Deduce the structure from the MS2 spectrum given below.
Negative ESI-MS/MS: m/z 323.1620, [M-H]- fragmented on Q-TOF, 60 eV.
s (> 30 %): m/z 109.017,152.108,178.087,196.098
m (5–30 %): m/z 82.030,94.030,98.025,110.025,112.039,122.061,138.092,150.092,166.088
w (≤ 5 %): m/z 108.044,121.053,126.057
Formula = C16H24N2O5
Smiles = O=C(O)CC1CN(C(=O)C2CC(=O)N(C3CCCC3)C2)CCO1
